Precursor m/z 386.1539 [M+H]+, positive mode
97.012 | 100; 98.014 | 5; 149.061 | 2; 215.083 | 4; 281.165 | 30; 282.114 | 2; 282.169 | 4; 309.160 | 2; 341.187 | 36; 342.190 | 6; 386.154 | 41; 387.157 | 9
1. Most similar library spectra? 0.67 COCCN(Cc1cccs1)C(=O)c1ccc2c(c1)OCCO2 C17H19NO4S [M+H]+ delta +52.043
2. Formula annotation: C20H23N3O3S
3. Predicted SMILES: CCCn1nc(C(=O)N(CCOC)Cc2cccs2)c2ccccc2c1=O
4. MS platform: Bruker timsTOF Pro 2
5. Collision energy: 20 eV
6. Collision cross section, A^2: 272.5
